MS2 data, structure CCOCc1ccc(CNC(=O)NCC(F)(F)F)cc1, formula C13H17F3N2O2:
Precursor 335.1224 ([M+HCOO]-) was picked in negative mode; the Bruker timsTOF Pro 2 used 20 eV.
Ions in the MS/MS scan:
HIGH (>30%) at m/z 289.1165 [C13H16F3N2O2-].
MID (5-30%) at m/z 78.0160 [C2H2F2N-]	162.0924 [C10H12NO-]	190.0865 [C11H12NO2-]	269.1125.
LOW (<5%) at m/z 145.0499	162.0892	242.1063	269.1066	335.1193.
Ion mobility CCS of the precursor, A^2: 180.6
